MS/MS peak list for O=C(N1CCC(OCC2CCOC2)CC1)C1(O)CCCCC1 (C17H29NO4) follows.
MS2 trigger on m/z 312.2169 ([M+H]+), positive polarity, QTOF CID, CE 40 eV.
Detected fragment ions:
79.0549 -> I=151 <C6H7+>
81.0707 -> I=790 <C6H9+>
83.0499 -> I=72 <C5H7O+>
84.0817 -> I=638 <C5H10N+>
99.0808 -> I=114 <C6H11O+>
109.0657 -> I=999 <C7H9O+>
186.1496 -> I=113 <C10H20NO2+>
266.2123 -> I=251 <C16H28NO2+>
Collision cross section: 169.9
